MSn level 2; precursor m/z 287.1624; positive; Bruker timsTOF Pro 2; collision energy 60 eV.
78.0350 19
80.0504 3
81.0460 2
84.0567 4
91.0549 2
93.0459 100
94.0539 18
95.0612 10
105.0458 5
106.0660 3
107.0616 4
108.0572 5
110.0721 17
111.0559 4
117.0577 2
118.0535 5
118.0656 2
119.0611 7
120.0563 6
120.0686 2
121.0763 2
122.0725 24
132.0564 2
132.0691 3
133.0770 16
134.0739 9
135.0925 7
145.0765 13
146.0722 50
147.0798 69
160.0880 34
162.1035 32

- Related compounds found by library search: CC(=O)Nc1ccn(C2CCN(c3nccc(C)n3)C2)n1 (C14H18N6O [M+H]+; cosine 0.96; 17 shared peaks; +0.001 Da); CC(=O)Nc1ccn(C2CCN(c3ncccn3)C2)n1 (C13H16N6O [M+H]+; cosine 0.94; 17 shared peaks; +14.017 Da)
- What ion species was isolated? [M+H]+
- Predicted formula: C14H18N6O
- Peak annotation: 160.0880 C9H10N3+, 146.0722 C8H8N3+, 93.0459 C5H5N2+
- Lost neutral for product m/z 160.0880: C5H9N3O
- Can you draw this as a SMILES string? CC(=O)Nc1ccn(C2CCN(c3ncc(C)cn3)C2)n1
